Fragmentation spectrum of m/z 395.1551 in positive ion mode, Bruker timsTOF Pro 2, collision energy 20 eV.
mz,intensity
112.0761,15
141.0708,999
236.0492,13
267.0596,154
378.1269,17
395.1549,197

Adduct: [M+H]+
Neutral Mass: 394.1463
Formula: C21H22N4O2S
Fragments: 267.0596 C15H11N2OS+, 141.0708 C11H9+
Groups: urea; benzene ring; piperidine; thiazole
Smiles: NC(=O)N1CCC(C(=O)N=c2sccn2Cc2cccc3ccccc23)CC1
